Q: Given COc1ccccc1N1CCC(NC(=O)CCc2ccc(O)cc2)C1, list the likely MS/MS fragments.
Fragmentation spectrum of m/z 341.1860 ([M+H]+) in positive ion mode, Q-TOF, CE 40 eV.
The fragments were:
tall [30-100%]: 176.1077 / 107.0498. medium [5-30%]: 193.1342 / 174.0919 / 161.0840 / 160.0762 / 148.0765 / 136.0763 / 133.0528 / 120.0452. short [0-5%]: 191.1188 / 146.0606 / 145.0884 / 144.0814 / 77.0395.
